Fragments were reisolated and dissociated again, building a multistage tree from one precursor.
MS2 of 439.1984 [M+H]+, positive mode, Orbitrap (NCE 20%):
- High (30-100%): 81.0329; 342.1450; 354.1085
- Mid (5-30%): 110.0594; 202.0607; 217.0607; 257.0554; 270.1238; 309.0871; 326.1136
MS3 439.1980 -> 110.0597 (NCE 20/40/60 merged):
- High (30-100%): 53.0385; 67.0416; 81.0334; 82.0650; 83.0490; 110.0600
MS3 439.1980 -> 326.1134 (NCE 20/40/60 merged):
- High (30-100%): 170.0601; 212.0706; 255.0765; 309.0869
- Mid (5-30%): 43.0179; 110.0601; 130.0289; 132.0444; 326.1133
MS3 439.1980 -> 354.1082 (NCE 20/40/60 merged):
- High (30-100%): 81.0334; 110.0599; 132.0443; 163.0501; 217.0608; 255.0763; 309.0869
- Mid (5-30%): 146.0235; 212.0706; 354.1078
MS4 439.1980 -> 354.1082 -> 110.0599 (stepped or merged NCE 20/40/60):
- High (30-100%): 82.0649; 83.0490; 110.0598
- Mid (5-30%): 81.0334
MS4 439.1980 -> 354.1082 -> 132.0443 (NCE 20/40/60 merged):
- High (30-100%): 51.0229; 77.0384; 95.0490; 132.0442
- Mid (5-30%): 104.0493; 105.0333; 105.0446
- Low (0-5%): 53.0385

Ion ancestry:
C23H27N4O5+ -(C17H19N3O4)-> C6H8NO+
C23H27N4O5+ -(C6H11NO)-> C17H16N3O4+
C23H27N4O5+ -(C5H11N)-> C18H16N3O5+ -(C12H8N2O4)-> C6H8NO+
C23H27N4O5+ -(C5H11N)-> C18H16N3O5+ -(C10H10N2O4)-> C8H6NO+
1. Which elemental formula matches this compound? C23H26N4O5
2. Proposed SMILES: n1(CCC(=O)NCc2ccco2)c(=O)c2ccccc2n(CC(=O)NC2CCCC2)c1=O
